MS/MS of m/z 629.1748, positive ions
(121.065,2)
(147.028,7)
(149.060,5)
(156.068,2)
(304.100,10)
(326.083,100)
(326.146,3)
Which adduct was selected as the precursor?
[2M+Na]+
Which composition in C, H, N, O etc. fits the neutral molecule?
C16H17NO3S
Give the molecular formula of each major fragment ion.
326.083 C16H17NNaO3S+
SMILES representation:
O=C(O)C1CCN(C(=O)Cc2csc3ccccc23)CC1
MS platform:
Bruker timsTOF Pro 2
Collision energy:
60 eV
Collision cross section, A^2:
224.7
